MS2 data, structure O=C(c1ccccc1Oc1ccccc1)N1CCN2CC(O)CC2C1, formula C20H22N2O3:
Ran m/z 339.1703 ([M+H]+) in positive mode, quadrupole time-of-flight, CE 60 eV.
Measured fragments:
77.039 10 C6H5+
115.054 28
121.029 5 C7H5O2+
141.071 39 C11H9+
168.058 8 C12H8O+
169.065 6 C12H9O+
197.060 100 C13H9O2+
Collision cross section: 176.5
